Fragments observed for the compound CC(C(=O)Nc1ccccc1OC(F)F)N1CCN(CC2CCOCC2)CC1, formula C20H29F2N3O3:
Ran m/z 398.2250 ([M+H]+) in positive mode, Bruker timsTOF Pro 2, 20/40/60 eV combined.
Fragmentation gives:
s, above 30% of base peak: [211.181, 398.225]
m, 5-30%: [84.081, 99.081, 112.100, 182.142]
w, below 5%: [154.123]
CCS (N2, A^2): 190.5
